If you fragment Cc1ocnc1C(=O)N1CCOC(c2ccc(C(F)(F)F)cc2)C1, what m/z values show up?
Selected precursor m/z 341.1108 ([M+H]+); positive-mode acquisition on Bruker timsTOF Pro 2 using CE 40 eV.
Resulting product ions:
+++ (> 30 %) | 110.0246
++ (5–30 %) | 214.0847 [C11H11F3N+], 177.0525 [C8H8F3O+], 165.0522, 159.0426 [C8H6F3+], 109.0408, 153.0669, 154.0508 [C7H8NO3+], 212.0697 [C13H10NO2+], 185.0581 [C10H8F3+]
+ (≤ 5 %) | 133.0459, 130.0661, 166.0497 [C8H8NO3+], 145.0893, 128.0632
